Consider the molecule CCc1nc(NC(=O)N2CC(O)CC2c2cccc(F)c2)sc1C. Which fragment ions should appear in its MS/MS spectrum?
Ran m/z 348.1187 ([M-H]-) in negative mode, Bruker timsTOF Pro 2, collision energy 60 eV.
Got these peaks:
66.035 6 = C4H4N- / 75.025 6 / 82.031 11 / 95.030 30 = C6H4F-
101.041 16 / 109.047 7 = C7H6F- / 112.010 53 = C4H4N2S- / 121.046 16 = C8H6F-
126.025 11 = C5H6N2S- / 134.041 35 = C8H5FN- / 136.056 24 = C8H7FN- / 141.050 17 = C6H9N2S-
148.058 9 = C9H7FN- / 160.057 100 = C10H7FN- / 162.072 6 = C10H9FN- / 178.068 12 = C10H9FNO-
